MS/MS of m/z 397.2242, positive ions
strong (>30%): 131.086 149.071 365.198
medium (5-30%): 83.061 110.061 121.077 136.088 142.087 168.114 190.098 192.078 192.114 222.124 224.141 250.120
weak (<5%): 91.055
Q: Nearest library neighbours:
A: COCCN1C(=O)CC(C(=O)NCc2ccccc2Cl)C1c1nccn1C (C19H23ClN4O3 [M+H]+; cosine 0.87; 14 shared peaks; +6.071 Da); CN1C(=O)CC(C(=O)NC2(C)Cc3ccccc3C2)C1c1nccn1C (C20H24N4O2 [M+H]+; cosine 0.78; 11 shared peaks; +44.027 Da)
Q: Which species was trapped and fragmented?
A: [M+H]+
Q: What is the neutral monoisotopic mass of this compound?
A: 396.2161
Q: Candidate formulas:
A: C19H29FN4O4 (-0.9 ppm), C22H28N4O3 (+2.0 ppm), C12H32N10OS2 (-8.3 ppm); 63 CHNOPSFCl formulas within 10 ppm
Q: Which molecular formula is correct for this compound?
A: C22H28N4O3
Q: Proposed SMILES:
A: COCCN1C(=O)CC(C(=O)NCc2ccc3c(c2)CCC3)C1c1nccn1C
Q: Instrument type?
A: Bruker timsTOF Pro 2
Q: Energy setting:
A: 40 eV
Q: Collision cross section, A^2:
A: 201.7
